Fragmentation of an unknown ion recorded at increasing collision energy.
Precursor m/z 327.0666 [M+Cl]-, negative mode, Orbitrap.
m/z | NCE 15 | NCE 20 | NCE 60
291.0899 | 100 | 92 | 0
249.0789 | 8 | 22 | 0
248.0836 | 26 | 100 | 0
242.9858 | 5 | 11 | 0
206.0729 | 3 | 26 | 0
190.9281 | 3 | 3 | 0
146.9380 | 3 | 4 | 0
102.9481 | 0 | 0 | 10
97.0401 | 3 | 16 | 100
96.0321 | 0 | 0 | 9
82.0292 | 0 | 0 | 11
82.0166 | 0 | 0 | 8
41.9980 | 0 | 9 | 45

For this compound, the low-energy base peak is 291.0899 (C13H12FN4O3-) and the high-energy base peak is 97.0401 (C4H5N2O-).
Fragments: 291.0899 C13H12FN4O3-; 249.0789 C11H10FN4O2-; 248.0836 C12H11FN3O2-; 97.0401 C4H5N2O-; 82.0292 C4H4NO-; 41.9980 CNO-
Formula: C13H13FN4O3
Smiles: Cc1cc(NC(=O)CNc2ccc(F)c(C(N)=O)c2)no1
Name: 2-fluoro-5-({[(5-methyl-1,2-oxazol-3-yl)carbamoyl]methyl}amino)benzamide
